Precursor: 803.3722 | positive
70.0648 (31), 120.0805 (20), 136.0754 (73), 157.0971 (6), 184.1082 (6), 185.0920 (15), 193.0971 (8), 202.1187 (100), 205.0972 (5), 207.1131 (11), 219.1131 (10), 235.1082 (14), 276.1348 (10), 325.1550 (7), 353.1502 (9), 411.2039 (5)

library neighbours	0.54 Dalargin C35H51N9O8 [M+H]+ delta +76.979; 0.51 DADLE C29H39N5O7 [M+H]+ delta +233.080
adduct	[M+H]+
formula	C40H50N8O10
fragments	202.1187 C8H16N3O3+; 185.0920 C8H13N2O3+; 136.0754 C8H10NO+; 120.0805 C8H10N+; 70.0648 C4H8N+
class	Amino acids, peptides, and analogues
name	Dermorphin
smiles	CC(NC(=O)C(N)Cc1ccc(O)cc1)C(=O)NC(Cc1ccccc1)C(=O)NCC(=O)NC(Cc1ccc(O)cc1)C(=O)N1CCCC1C(=O)NC(CO)C(N)=O
reported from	Agalychnis callidryas
instrument	Orbitrap ID-X
collision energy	NCE 30
